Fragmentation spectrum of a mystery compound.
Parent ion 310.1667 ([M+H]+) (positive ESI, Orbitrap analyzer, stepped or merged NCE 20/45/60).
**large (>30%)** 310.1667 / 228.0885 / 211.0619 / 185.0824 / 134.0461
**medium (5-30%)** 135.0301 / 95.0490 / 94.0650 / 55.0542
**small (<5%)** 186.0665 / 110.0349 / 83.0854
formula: C17H19N5O
rdbe: 11
groups: aniline nitrogen; benzene ring; imidazole; pyrimidine
smiles: c1ccc(Oc2nc(NC3CCCCC3)c3[nH]cnc3n2)cc1
